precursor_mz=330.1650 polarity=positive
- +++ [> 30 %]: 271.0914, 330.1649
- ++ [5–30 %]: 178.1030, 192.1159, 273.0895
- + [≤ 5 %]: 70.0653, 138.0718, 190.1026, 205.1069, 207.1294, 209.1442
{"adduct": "[M+H]+", "formula": "C15H24FN3O2S", "precursor_ion": "C15H25FN3O2S+", "fragments": "271.0914 C12H16FN2O2S+, 192.1159 C7H18N3OS+, 178.1030 C11H13FN+", "smiles": "Cc1cc(F)ccc1N1CCCC(NS(=O)(=O)NC(C)C)C1", "name": "{[1-(4-fluoro-2-methylphenyl)piperidin-3-yl]sulfamoyl}(propan-2-yl)amine", "instrument": "Bruker timsTOF Pro 2", "collision_energy": "20 eV", "ccs": "179.4"}
